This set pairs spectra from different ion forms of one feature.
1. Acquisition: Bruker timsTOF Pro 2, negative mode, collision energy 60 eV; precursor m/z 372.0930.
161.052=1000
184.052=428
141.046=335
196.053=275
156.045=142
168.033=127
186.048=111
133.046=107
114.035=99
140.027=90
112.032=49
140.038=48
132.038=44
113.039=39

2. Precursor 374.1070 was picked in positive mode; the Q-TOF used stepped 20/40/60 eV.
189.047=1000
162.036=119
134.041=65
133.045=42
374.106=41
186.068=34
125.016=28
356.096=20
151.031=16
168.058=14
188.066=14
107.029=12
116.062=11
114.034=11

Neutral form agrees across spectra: 373.1003 from 372.0930 as [M-H]-; 373.0997 from 374.1070 as [M+H]+.
Q: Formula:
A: C19H17ClFN3O2
Q: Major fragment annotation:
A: from the [M+H]+ precursor, 186.068 C9H13ClNO+
Q: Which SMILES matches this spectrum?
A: O=C(NCC(CO)c1cccc(Cl)c1)c1c[nH]nc1-c1ccccc1F
